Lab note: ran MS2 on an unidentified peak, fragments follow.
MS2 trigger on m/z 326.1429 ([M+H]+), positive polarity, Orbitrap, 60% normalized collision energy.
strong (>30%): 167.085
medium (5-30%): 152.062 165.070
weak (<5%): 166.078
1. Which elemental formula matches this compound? C17H19N5S
2. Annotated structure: Cn1nnnc1SCCNCc1ccc(-c2ccccc2)cc1
3. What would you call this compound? N-(biphenyl-4-ylmethyl)-2-[(1-methyl-1H-tetrazol-5-yl)sulfanyl]ethanamine
